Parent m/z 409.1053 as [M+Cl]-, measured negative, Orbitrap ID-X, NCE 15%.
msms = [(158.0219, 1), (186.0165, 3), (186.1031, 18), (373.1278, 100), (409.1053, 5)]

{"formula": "C19H17F3N4O", "groups": "urea, benzene ring, pyrazole, aryl fluoride", "smiles": "c1(F)cc(CNC(=O)Nc2c(-c3ccccc3)c(C)nn2C)cc(F)c1F"}
